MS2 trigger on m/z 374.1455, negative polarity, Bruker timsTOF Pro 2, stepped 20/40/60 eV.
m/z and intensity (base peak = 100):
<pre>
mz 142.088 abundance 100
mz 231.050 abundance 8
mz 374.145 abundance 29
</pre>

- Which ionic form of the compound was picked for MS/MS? [M-H]-
- Theoretical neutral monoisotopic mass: 375.1518
- Candidate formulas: C15H20F3N5O3 (+2.5 ppm), C10H18F5N9O (-7.1 ppm), C17H23F2NO6 (+9.1 ppm); 82 CHNOPSFCl formulas within 10 ppm
- So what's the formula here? C15H20F3N5O3
- Lost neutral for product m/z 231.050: C7H13NO2
- Sum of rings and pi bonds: 7
- Best-matching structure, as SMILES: CC1CC(C(=O)O)CN(C(=O)NCCNc2nccc(C(F)(F)F)n2)C1
